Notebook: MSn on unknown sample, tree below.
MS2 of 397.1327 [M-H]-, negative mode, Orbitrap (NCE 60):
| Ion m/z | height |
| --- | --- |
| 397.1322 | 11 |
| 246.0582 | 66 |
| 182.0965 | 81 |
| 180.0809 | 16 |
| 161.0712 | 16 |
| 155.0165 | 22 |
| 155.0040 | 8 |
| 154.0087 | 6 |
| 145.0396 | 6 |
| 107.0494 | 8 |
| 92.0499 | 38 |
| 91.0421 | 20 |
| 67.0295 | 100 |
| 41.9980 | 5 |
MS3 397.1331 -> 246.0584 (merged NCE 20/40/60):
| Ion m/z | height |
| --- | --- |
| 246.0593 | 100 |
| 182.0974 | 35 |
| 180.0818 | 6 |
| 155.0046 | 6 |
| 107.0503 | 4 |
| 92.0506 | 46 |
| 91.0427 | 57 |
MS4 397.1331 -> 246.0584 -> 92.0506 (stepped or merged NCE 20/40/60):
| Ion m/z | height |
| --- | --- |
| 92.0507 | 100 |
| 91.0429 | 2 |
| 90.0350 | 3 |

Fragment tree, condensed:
C20H21N4O3S- -(C7H9N3O)-> C13H12NO2S- -(C7H6O2S)-> C6H6N-
Formula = C20H22N4O3S
Smiles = Cc1ccc(S(=O)(=O)Nc2ccccc2C(=O)NCCCn2ccnc2)cc1
Name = N-[3-(1H-imidazol-1-yl)propyl]-2-{[(4-methylphenyl)sulfonyl]amino}benzamide
